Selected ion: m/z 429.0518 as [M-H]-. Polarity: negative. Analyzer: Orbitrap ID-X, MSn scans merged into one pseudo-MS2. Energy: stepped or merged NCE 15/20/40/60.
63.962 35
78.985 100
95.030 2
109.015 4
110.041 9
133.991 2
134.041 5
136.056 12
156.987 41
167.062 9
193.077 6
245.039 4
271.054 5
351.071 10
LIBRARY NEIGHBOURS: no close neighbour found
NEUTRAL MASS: 430.0588
FORMULA: C18H20ClFN2O3S2
PRECURSOR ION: C18H19ClFN2O3S2-
FRAGMENTS: 136.056 C8H7FN-; 134.041 C8H5FN-; 110.041 C6H5FN-
SMILES: CS(=O)(=O)N(CC(=O)NCCSCc1cccc(Cl)c1)c1ccc(F)cc1
NAME: N-{2-[(3-chlorobenzyl)sulfanyl]ethyl}-2-[4-fluoro(methylsulfonyl)anilino]acetamide
